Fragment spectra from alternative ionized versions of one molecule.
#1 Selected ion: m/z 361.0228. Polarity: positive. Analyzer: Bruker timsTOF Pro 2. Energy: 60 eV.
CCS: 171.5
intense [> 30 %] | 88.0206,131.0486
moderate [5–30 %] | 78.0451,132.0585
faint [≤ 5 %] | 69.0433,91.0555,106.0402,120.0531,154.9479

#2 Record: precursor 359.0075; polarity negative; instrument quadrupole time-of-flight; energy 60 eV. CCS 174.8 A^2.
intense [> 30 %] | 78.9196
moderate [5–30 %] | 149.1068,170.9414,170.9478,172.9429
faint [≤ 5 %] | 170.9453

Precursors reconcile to 360.0155 from 361.0228 as [M+H]+, 360.0148 from 359.0075 as [M-H]-.
{"formula": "C13H17BrN2O3S", "fragments": "from the [M-H]- precursor, 170.9453 C6H4BrO-; 78.9196 Br-", "smiles": "O=C(NCC(O)COc1ccccc1Br)C1CSCN1"}
